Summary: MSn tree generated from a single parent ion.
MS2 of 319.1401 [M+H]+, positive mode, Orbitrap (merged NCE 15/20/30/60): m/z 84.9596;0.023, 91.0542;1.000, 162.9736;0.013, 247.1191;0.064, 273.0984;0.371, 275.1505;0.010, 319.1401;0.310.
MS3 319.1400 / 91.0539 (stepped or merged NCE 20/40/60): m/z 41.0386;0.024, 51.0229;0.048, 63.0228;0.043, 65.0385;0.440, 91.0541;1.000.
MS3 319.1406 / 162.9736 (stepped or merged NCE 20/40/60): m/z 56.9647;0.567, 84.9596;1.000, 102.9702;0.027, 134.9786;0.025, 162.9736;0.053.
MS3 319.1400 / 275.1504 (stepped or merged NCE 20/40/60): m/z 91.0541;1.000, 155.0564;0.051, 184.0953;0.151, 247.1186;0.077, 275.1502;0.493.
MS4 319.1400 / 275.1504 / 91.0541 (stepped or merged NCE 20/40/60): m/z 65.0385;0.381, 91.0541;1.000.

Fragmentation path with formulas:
C15H19N4O4+, minus C8H12N4O4 gives C7H7+
C15H19N4O4+, minus CO2 gives C14H19N4O2+, minus C7H12N4O2 gives C7H7+
1. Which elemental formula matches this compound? C15H18N4O4
2. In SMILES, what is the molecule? CCOC(=O)N(C)c1c(N)n(Cc2ccccc2)c(=O)[nH]c1=O
